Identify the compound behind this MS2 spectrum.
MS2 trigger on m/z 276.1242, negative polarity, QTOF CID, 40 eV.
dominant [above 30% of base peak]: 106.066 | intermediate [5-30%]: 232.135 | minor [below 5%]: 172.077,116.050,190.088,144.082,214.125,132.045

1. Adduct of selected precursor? [M-H]-
2. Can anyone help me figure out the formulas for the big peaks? 232.135 C14H18NO2-, 172.077 C11H10NO-, 106.066 C7H8N-
3. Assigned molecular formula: C15H19NO4
4. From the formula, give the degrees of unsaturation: 7
5. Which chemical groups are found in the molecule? carboxylic acid; amide; benzene ring
6. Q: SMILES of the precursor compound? CC1CC(C)C(C(=O)Nc2ccccc2CC(=O)O)O1
